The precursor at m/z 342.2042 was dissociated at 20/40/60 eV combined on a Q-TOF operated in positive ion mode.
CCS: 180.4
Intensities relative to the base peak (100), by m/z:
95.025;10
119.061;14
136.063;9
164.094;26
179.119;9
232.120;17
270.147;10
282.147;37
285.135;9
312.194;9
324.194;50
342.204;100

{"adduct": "[M+H]+", "precursor_ion": "C17H24N7O+", "fragments": "324.194 C17H22N7+; 282.147 C14H16N7+; 164.094 C7H10N5+", "neutral_losses": "H2O (water) to 324.194", "diagnostic_ions": "136.063 = protonated adenine", "formula": "C17H23N7O", "rdbe": "10", "smiles": "n1cn(CC)c2ncnc(NC3CCOC3c3ccnn3C(C)C)c12"}
